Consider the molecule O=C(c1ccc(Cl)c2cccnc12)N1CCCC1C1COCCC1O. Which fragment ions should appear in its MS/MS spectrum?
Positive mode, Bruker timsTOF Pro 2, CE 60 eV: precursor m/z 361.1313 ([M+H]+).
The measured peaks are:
[162.011 100 C9H5ClN+, 190.006 97 C10H5ClNO+, 126.034 19 C9H4N+, 127.042 19 C9H5N+, 154.038 2]
